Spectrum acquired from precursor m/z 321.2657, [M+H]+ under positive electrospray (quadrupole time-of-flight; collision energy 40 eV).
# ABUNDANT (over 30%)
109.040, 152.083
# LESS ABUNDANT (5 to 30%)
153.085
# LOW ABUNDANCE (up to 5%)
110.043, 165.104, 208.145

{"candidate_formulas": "C18H32N4O (+2.5 ppm), C16H37N2O2P (-2.6 ppm), C17H37ClN2O (-3.2 ppm), C11H29FN10 (+7.4 ppm); 7 CHNOPSFCl formulas within 10 ppm", "formula": "C18H32N4O", "rdbe": "5", "smiles": "C1CCCC(NCCNC(=O)c2cnn(C(C)(C)C)c2C)CC1"}
